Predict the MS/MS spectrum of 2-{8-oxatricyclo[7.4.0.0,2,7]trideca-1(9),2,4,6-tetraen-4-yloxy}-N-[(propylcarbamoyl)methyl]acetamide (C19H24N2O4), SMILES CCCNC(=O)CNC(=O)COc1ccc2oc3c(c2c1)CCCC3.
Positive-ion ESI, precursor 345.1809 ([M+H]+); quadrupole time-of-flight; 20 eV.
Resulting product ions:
- 117.1026 | 8
- 129.1025 | 18
- 157.0983 | 3
- 201.0914 | 30
- 229.0863 | 34
- 230.1176 | 2
- 258.1129 | 100
- 286.1081 | 28
- 327.1711 | 7
- 345.1820 | 13
